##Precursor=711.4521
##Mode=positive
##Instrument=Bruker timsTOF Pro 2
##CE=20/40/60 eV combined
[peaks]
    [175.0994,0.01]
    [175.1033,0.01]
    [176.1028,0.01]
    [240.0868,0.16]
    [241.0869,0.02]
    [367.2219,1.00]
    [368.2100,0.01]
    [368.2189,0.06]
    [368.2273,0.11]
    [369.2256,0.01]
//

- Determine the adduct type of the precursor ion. [2M+Na]+
- Computed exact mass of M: 344.2325
- So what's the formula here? C18H28N6O
- Formula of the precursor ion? C36H56N12NaO2+
- Groups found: urea, imidazole
- Output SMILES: Cn1ccnc1C(NC(=O)NC1(C)C(C)(C)C1(C)C)c1nccn1C
